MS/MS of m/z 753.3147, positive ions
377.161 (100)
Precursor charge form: [2M+H]+. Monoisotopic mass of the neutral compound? 376.1535. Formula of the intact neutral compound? C21H20N4O3. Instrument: Bruker timsTOF Pro 2. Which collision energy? 20 eV. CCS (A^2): 278.6.
